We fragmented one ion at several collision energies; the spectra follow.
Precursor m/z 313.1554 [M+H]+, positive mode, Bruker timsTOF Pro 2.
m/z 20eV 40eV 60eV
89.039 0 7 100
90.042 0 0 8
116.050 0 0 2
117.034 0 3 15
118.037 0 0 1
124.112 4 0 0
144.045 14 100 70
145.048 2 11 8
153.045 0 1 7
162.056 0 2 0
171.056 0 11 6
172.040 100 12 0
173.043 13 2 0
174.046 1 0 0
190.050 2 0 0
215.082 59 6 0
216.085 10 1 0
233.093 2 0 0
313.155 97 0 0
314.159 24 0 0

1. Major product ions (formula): 215.082 C12H11N2O2+; 172.040 C10H6NO2+; 171.056 C10H7N2O+; 144.045 C9H6NO+
2. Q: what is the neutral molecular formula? C18H20N2O3
3. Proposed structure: O=C(c1cc2ccccc2c(=O)[nH]1)N1CCOC2CCCCC21
4. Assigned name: 3-(octahydro-2H-1,4-benzoxazine-4-carbonyl)-1,2-dihydroisoquinolin-1-one
